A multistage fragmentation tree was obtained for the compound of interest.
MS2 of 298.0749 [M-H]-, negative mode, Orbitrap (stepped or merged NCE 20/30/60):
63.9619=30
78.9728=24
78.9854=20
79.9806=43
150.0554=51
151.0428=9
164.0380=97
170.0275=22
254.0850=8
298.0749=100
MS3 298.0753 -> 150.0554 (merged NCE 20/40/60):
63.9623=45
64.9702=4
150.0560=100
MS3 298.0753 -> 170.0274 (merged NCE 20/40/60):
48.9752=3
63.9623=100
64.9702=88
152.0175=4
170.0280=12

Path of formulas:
C13H16NO5S- -(C5H8O3S)-> C8H8NO2-
C13H16NO5S- -(C6H8O3)-> C7H8NO2S-
{"formula": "C13H17NO5S", "smiles": "O=C(O)c1cccc(CNS(=O)(=O)CC2CCCO2)c1"}
